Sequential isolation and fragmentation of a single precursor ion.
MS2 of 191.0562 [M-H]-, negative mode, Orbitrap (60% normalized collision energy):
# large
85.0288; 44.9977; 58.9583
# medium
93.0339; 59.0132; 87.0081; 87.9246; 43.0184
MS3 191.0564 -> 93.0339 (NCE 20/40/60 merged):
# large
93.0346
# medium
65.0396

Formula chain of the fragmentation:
C7H11O6- -(CH6O5)-> C6H5O-
formula: C7H12O6
class: Alcohols and polyols
name: quinic acid
smiles: O=C(O)C1(O)CC(O)C(O)C(O)C1
reported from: Vicia faba, Vaccinium macrocarpon and 10 more
